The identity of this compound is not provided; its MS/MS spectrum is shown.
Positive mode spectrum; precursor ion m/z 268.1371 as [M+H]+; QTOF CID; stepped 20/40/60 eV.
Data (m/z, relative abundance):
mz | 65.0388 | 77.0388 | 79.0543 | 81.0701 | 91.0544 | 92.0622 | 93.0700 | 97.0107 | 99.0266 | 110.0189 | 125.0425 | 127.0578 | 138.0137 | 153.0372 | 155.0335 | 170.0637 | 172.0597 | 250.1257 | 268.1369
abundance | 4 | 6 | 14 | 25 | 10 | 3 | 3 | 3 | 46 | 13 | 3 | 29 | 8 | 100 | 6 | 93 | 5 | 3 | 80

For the [M+H]+ case the neutral comes to 268.1371 - 1.0073 = 267.1298 Da.
Candidate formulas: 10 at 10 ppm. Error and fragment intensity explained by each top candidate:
C7H21N7S2 -0.6 ppm, 27%
C14H21NO2S +2.0 ppm, 96%
C11H22FNO3S -2.3 ppm, 27%
C9H22ClN5S +5.2 ppm, 54%
C7H18FN7OS +7.7 ppm, 92%
Formula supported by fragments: C14H21NO2S, +2.0 ppm, RDBE 5.
My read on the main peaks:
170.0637 C8H12NOS+, loss of C6H10O
153.0372 C8H9OS+, loss of C6H13NO
127.0578 C7H11S+, loss of C7H11NO2
99.0266 C5H7S+, loss of C9H15NO2
81.0701 C6H9+, loss of C8H13NO2S
Assign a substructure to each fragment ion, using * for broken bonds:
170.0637 *NC(=O)c1cc(C)c(CC)s1
153.0372 *C(=O)c1cc(C)c(CC)s1
127.0578 *c1cc(C)c(CC)s1
99.0266 *c1cc(C)c(*)s1
The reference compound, CCc1sc(C(=O)NC2CCC(O)CC2)cc1C, has the formula C14H21NO2S.
